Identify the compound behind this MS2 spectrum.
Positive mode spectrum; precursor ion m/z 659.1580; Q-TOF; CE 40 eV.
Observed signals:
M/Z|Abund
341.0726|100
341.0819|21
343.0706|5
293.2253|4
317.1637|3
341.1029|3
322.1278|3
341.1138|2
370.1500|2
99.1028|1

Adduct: [2M+Na]+
Neutral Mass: 318.0850
Precursor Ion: C26H32F4N4NaO6S2+
Formula: C13H16F2N2O3S
Rdbe: 6
Groups: amide; sulfonamide; benzene ring
Smiles: CC1(CC(F)F)CN(S(=O)(=O)c2ccc(C(N)=O)cc2)C1
